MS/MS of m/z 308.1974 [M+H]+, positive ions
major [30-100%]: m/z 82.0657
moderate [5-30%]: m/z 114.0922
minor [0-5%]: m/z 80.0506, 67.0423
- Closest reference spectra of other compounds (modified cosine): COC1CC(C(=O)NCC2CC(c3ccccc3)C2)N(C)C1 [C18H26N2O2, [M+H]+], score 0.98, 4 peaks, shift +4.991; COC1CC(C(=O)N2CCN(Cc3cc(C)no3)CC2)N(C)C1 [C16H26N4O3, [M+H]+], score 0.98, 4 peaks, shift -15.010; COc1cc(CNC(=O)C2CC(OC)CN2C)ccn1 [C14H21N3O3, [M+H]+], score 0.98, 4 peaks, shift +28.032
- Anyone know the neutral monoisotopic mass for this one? 307.1896
- Candidate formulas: C16H25N3O3 (+1.7 ppm), C13H26FN3O4 (-2.0 ppm), C14H27F2N3S (+2.4 ppm), C9H22FN9O2 (+6.8 ppm), C13H29N3O3S (-9.2 ppm); 14 CHNOPSFCl formulas within 10 ppm
- Proposed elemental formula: C16H25N3O3
- Which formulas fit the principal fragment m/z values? 114.0922 C6H12NO+; 82.0657 C5H8N+; 80.0506 C5H6N+
- Structure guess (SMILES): c1ccncc1CN(CCOC)C(=O)C1CC(OC)CN1C
- Which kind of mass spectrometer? Bruker timsTOF Pro 2
- Collision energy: 60 eV
- Collision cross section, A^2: 170.5
